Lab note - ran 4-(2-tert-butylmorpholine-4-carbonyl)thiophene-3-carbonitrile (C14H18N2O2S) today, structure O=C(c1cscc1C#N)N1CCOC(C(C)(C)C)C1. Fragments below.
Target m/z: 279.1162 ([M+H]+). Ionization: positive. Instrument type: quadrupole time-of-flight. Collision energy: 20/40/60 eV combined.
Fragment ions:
strong (>30%): 135.9856 180.0118 209.0381
medium (5-30%): 107.9908 179.0279 197.0383 223.0541 279.1166
weak (<5%): 83.0863
CCS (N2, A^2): 166.3
